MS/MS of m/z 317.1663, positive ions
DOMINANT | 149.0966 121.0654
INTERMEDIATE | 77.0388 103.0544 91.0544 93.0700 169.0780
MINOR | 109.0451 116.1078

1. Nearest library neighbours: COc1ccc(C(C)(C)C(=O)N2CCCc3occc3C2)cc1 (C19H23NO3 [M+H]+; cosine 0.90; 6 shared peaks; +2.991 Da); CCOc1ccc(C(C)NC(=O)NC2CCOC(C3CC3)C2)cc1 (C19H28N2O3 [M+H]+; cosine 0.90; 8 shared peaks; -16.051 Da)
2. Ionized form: [M+H]+
3. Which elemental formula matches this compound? C18H21FN2O2
4. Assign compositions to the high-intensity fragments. 169.0780 C8H10FN2O+; 149.0966 C10H13O+; 109.0451 C7H6F+; 103.0544 C8H7+; 93.0700 C7H9+; 91.0544 C7H7+; 77.0388 C6H5+
5. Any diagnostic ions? 109.0451 = fluorobenzyl, 91.0544 = benzyl/tropylium, 77.0388 = phenyl
6. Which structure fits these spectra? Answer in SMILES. CCOc1ccc(C(C)NC(=O)NCc2ccccc2F)cc1
7. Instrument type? Bruker timsTOF Pro 2
8. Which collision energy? 20/40/60 eV combined
9. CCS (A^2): 174.7
